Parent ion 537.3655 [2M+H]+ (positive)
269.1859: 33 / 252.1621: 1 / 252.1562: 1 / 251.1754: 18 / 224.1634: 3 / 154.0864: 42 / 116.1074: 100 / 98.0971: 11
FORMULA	C14H24N2O3
PRECURSOR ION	C28H49N4O6+
GROUPS	amide; lactam; alcohol; piperidine
SMILES	CC1CCN(C(=O)CCC2(C)CCC(=O)N2)CC1O
INSTRUMENT	Bruker timsTOF Pro 2
COLLISION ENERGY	40 eV
CCS	223.9
